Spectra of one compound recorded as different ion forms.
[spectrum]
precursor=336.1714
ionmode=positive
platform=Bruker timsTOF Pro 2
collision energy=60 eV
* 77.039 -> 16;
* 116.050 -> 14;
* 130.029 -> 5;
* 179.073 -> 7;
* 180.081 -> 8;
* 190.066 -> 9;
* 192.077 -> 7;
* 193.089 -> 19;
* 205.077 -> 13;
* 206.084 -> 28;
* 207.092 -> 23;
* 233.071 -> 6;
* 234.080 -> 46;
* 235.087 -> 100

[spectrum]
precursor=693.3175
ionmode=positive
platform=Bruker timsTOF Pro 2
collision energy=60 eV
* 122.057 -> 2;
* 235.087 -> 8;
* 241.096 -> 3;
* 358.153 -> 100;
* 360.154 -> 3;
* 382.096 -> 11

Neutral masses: 335.1641 from 336.1714 as [M+H]+, 335.1641 from 693.3175 as [2M+Na]+.
Q: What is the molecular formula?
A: C20H21N3O2
Q: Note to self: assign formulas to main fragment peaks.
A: from the [2M+Na]+ precursor, 358.153 C20H21N3NaO2+, 235.087 C15H11N2O+
Q: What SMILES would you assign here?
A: N#Cc1ccccc1CNc1ccccc1C(=O)N1CCCC1CO
Q: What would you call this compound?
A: 2-[({2-[2-(hydroxymethyl)pyrrolidine-1-carbonyl]phenyl}amino)methyl]benzonitrile
